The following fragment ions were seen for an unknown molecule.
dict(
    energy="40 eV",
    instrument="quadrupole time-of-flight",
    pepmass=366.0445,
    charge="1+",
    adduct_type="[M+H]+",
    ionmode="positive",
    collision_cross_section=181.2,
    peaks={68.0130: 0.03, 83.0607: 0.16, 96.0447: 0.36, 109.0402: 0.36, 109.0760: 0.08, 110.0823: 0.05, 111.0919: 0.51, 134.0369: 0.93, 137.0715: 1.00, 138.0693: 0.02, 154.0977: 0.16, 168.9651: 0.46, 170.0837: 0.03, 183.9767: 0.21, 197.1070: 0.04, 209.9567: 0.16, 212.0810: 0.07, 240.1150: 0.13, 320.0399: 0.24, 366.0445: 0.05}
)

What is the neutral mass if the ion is [M+H]+? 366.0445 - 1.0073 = 365.0372 Da.
Allowing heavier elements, C15H16BrN3O3 fits at -0.8 ppm (RDBE 9).
Interpreting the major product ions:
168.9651 C7H6Br+, loss of C8H11N3O3
137.0715 C7H9N2O+, loss of C8H8BrNO2
134.0369 C6H4N3O+, loss of C9H13BrO2
111.0919 C6H11N2+, loss of C9H6BrNO3
109.0402 C5H5N2O+, loss of C10H12BrNO2
ID: CCn1cc(C(=O)NC(C(=O)O)c2ccccc2Br)c(C)n1  FORMULA: C15H16BrN3O3
